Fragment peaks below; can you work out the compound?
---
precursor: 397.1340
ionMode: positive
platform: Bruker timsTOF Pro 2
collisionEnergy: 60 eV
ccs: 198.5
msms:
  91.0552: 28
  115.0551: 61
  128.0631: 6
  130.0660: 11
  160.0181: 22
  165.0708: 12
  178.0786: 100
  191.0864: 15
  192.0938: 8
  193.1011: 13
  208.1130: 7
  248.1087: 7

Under [M+H]+, neutral M equals 397.1340 - 1.0073 = 396.1267 Da.
Within 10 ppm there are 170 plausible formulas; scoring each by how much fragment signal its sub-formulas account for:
C20H18ClFN6 +0.4 ppm, 100%
C28H16N2O +1.2 ppm, 100%
C20H20N4O3S +2.8 ppm, 100%
Both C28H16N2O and C20H20N4O3S rationalize the MS/MS pattern to the same extent, and the correct formula is C20H20N4O3S (+2.8 ppm, RDBE 13).
Identify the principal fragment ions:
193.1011 C15H13+, loss of C5H8N4O3S
191.0864 C15H11+, loss of C5H10N4O3S
178.0786 C14H10+, loss of C6H11N4O3S
115.0551 C9H7+, loss of C11H14N4O3S
91.0552 C7H7+, loss of C13H14N4O3S; benzyl/tropylium
Fragment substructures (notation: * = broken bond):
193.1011 *CCc1ccccc1C(*)c1ccccc1
191.0864 *CCc1ccccc1C(*)c1ccccc1
178.0786 *Cc1ccccc1C(*)c1ccccc1
This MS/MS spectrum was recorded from NS(=O)(=O)c1cnn(CC(=O)N2CCc3ccccc3C2c2ccccc2)c1, which has the formula C20H20N4O3S.
